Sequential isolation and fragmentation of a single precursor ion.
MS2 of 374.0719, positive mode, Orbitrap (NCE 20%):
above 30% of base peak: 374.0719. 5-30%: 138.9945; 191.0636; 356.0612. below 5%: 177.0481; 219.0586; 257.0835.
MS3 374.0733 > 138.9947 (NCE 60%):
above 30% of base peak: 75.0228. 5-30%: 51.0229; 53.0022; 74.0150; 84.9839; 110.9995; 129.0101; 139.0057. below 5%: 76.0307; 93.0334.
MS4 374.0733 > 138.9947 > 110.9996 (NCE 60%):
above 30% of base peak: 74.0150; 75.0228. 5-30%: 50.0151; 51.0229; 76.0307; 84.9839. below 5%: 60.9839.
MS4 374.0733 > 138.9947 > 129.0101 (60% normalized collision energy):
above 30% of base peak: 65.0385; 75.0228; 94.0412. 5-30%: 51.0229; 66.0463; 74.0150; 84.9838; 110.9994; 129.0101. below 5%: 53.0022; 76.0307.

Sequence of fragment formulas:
C18H17ClN3O2S+ -(C11H13N3OS)-> C7H4ClO+ -(CO)-> C6H4Cl+
Question: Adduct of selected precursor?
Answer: [M+H]+
Question: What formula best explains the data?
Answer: C18H16ClN3O2S
Question: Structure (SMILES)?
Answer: Cc1ccc(C)c(N2C(=O)CSC2=NNC(=O)c2ccccc2Cl)c1
